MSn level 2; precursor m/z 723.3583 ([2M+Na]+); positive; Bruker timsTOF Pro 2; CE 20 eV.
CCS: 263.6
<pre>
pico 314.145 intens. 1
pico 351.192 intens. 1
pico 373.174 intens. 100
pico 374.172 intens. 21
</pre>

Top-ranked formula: C18H26N2O5
Annotated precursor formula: C36H52N4NaO10+
Fragment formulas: 373.174 C18H26N2NaO5+
